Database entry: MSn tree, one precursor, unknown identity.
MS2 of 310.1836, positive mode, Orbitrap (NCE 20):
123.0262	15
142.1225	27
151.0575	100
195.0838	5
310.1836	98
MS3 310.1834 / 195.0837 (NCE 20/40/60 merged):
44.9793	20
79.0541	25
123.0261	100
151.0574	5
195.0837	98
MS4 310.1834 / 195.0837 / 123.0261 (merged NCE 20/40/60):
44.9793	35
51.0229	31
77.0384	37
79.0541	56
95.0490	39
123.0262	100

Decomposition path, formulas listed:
C17H28NO2S+, minus C6H13NO gives C11H15OS+, minus C4H8O gives C7H7S+
Adduct: [M+H]+
Formula: C17H27NO2S
Smiles: Cc1ccc(SCCOCCN2CC(C)OC(C)C2)cc1
